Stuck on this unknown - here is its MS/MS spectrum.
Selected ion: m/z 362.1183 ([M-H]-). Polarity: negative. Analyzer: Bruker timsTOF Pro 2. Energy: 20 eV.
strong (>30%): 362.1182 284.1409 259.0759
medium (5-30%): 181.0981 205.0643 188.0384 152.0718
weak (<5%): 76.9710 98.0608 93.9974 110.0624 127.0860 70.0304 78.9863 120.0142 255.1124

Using [M-H]-, the arithmetic 362.1183 + 1.0073 gives 363.1256 Da for M.
Of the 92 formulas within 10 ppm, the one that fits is C17H21N3O4S (+0.8 ppm, RDBE 9).
MS2 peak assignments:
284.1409 C16H18N3O2-, loss of CH2O2S
205.0643 C7H13N2O3S-, loss of C10H7NO
188.0384 C7H10NO3S-, loss of C10H10N2O
181.0981 C9H13N2O2-, loss of C8H7NO2S
76.9710 CHO2S-, loss of C16H19N3O2
Product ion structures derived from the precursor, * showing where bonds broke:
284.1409 *N1CCCC(C(=O)NCc2cc(-c3ccccc3)no2)C1
205.0643 *NC(=O)C1CCCN(S(C)(=O)=O)C1
188.0384 *C(=O)C1CCCN(S(C)(=O)=O)C1
76.9710 *S(C)(=O)=O
The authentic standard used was 1-methanesulfonyl-N-[(3-phenyl-1,2-oxazol-5-yl)methyl]piperidine-3-carboxamide, C17H21N3O4S, SMILES CS(=O)(=O)N1CCCC(C(=O)NCc2cc(-c3ccccc3)no2)C1.
